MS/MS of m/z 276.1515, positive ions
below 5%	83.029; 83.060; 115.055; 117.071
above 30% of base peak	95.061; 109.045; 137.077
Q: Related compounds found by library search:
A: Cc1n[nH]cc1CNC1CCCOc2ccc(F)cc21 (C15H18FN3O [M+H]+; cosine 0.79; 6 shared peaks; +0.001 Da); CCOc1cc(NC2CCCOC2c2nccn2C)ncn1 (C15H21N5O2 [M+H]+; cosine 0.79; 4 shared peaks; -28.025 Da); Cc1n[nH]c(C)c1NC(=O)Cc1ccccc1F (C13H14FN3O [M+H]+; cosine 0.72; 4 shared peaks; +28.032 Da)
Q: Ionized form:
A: [M+H]+
Q: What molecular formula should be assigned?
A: C15H18FN3O
Q: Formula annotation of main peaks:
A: 137.077 C9H10F+; 109.045 C7H6F+; 95.061 C5H7N2+
Q: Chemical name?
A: 2-(2-fluorophenyl)-2-methyl-N-[(1-methyl-1H-imidazol-2-yl)methyl]propanamide
Q: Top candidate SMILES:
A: n1ccn(C)c1CNC(=O)C(C)(C)c1ccccc1F
Q: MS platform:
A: Bruker timsTOF Pro 2
Q: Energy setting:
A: 40 eV
Q: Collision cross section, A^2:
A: 161.6
